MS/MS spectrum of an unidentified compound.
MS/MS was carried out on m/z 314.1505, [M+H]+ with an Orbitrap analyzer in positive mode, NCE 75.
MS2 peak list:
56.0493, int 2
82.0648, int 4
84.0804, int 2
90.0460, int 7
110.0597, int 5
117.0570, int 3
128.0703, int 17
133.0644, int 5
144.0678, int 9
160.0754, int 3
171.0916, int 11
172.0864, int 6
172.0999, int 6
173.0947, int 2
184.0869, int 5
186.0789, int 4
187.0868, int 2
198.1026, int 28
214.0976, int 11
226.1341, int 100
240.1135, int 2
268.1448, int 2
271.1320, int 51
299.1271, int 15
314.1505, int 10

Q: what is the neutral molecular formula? C17H19N3O3
Putative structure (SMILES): COc1ccc(-c2cc(N3CCCC(C(=O)O)C3)ncn2)cc1
